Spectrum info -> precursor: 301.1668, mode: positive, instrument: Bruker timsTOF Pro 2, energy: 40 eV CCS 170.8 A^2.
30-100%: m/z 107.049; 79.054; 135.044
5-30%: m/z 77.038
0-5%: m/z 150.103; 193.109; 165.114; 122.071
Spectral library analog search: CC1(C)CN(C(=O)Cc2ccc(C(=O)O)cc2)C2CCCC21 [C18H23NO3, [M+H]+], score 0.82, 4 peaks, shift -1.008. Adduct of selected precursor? [M+H]+. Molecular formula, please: C16H20N4O2. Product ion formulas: 135.044 C8H7O2+; 107.049 C7H7O+; 79.054 C6H7+. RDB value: 9. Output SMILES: Cc1nc(C2CCCCN2C(=O)c2ccoc2C2CC2)n[nH]1. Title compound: 1-(2-cyclopropylfuran-3-carbonyl)-2-(5-methyl-1H-1,2,4-triazol-3-yl)piperidine.
